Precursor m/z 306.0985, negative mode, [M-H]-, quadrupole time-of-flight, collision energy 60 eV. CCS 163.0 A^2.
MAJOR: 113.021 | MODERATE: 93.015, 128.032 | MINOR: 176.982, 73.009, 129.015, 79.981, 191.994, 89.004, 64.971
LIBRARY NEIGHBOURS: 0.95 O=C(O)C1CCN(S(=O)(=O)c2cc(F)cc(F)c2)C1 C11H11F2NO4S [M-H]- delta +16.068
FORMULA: C13H19F2NO3S
PRECURSOR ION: C13H18F2NO3S-
GROUPS: alcohol; sulfonamide; benzene ring; aryl fluoride
SMILES: CC(C)(C)C(CCO)NS(=O)(=O)c1ccc(F)c(F)c1
